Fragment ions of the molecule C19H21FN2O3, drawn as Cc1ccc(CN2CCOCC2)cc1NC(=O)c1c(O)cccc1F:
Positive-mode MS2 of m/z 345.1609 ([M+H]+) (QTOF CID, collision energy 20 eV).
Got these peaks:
ProductMz	120.081	207.150	238.087	258.093	345.161
Abund	14	4	8	100	63
label	C8H10N+	C12H19N2O+	C15H12NO2+	C15H13FNO2+	C19H22FN2O3+
